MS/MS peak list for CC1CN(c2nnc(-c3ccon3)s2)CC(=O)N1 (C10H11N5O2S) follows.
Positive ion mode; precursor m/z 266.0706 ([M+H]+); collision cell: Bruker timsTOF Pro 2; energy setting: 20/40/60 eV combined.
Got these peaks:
'266.0713': 100 C10H12N5O2S+, '209.0503': 88 C8H9N4OS+, '238.0764': 87 C9H12N5OS+, '169.0188': 17 C5H5N4OS+, '181.0188': 7 C6H5N4OS+, '151.9922': 6 C5H2N3OS+, '95.0246': 5 C4H3N2O+, '70.0662': 3 C4H8N+, '209.0142': 3 C7H5N4O2S+, '110.0350': 3, '71.9906': 2, '94.0165': 2
Ion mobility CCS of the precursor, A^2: 157.2
